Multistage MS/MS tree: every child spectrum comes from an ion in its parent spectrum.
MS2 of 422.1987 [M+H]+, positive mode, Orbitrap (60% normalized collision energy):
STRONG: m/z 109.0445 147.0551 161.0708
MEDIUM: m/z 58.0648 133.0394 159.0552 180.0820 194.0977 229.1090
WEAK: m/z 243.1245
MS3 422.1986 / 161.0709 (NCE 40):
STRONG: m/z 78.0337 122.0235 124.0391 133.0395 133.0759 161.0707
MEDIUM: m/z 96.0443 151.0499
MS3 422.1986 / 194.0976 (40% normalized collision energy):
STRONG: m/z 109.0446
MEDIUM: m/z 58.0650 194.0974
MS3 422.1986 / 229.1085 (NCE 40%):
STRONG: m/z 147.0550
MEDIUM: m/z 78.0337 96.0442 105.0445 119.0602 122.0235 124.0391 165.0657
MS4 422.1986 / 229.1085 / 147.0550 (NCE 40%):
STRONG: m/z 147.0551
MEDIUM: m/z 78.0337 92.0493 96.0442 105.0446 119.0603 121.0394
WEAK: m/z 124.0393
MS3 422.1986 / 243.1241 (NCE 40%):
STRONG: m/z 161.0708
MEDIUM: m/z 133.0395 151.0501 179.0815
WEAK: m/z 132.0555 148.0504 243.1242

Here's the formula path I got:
C23H25FN5O2+, minus C12H12N4O gives C11H13FNO+
C23H25FN5O2+, minus C11H12FNO gives C12H13N4O+
C23H25FN5O2+, minus C10H10FNO gives C13H15N4O+
1. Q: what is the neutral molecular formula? C23H24FN5O2
2. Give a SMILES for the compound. C1(c2noc(-c3cccnc3N3CCCN(C(=O)Cc4ccc(F)cc4)CC3)n2)CC1
3. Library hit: 1-{4-[3-(3-CYCLOPROPYL-1,2,4-OXADIAZOL-5-YL)PYRIDIN-2-YL]-1,4-DIAZEPAN-1-YL}-2-(4-FLUOROPHENYL)ETHAN-1-ONE
